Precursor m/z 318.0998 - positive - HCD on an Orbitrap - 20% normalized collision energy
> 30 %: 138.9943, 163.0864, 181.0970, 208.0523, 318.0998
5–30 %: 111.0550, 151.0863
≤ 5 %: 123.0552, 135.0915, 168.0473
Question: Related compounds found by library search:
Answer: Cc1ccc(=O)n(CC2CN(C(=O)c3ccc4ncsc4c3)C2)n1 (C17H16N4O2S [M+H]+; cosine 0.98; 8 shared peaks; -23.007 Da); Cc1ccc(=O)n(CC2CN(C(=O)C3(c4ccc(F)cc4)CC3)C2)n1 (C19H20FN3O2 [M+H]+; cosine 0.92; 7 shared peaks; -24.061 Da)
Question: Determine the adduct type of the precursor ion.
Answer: [M+H]+
Question: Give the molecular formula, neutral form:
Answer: C16H16ClN3O2
Question: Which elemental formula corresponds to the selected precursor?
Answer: C16H17ClN3O2+
Question: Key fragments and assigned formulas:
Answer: 208.0523 C11H11ClNO+, 163.0864 C9H11N2O+, 138.9943 C7H4ClO+
Question: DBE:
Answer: 10
Question: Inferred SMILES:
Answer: c1cccc(C(=O)N2CC(Cn3nc(C)ccc3=O)C2)c1Cl
